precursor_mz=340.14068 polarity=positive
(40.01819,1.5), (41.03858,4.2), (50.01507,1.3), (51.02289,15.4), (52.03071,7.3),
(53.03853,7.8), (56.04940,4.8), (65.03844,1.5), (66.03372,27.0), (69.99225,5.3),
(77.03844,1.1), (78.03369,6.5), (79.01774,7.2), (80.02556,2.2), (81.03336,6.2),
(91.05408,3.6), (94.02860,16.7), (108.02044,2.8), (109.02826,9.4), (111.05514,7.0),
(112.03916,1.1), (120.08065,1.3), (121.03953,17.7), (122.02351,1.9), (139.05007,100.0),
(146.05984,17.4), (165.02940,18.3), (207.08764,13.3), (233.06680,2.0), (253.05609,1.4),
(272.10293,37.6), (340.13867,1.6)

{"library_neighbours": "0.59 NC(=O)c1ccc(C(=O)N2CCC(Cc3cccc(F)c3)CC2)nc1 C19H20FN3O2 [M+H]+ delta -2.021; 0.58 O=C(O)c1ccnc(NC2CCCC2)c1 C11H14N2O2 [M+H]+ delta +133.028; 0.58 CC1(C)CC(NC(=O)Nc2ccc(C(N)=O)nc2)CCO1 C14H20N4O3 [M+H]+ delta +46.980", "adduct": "[M+H]+", "formula": "C17H17N5O3", "fragments": "272.10293 C14H14N3O3+; 139.05007 C6H7N2O2+; 66.03372 C4H4N+", "rdbe": "12", "smiles": "Cc1ccc(NC(=O)NNC(=O)c2ccc(Cn3cccn3)o2)cc1", "instrument": "Orbitrap ID-X, MSn scans merged into one pseudo-MS2", "collision_energy": "merged NCE 15/20/40/60"}
